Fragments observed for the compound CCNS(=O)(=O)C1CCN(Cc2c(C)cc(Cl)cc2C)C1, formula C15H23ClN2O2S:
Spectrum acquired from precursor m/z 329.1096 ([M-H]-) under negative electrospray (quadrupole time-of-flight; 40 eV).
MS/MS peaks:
MAJOR [> 30 %] | 108.0125 [C2H6NO2S-]
MODERATE [5–30 %] | 63.9624 [O2S-] / 64.9711 [HO2S-] / 107.0040 / 177.0691
MINOR [≤ 5 %] | 107.0159 [C3H7O2S-]
